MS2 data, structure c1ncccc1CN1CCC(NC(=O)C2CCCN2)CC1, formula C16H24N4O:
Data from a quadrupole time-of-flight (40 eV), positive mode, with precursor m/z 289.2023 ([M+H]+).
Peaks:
(67.0547) 3 C5H7+,
(70.0655) 100 C4H8N+,
(81.0544) 6,
(82.0655) 58 C5H8N+,
(92.0505) 70 C6H6N+,
(94.0654) 51 C6H8N+,
(99.0919) 10 C5H11N2+,
(107.0608) 3 C6H7N2+,
(113.0819) 3,
(115.0861) 16 C5H11N2O+,
(119.0632) 4,
(121.0763) 89 C7H9N2+,
(161.1079) 4 C10H13N2+,
(164.1202) 61 C9H14N3+,
(173.1077) 7 C11H13N2+,
(175.1238) 72 C11H15N2+
